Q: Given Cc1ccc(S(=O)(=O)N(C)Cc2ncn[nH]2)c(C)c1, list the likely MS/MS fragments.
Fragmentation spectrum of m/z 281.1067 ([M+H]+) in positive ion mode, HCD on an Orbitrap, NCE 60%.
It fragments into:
77.0382: 4.9 C6H5+; 79.0539: 41.1; 83.0475: 6.2 C3H5N3+; 95.0488: 14.2; 100.0502: 15.0; 103.0539: 24.0 C8H7+; 105.0695: 100.0 C8H9+; 123.0801: 8.2
